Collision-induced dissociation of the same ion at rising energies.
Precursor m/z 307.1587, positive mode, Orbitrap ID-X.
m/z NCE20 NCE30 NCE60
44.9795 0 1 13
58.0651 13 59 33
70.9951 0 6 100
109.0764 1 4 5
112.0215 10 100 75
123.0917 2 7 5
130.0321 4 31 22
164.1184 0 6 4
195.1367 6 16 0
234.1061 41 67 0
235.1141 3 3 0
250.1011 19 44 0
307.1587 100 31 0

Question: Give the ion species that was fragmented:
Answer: [M+H]+
Question: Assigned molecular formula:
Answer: C15H22N4OS
Question: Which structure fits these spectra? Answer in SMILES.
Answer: Cc1nn(Cc2csc(C)n2)c(C)c1C1COCCN1C
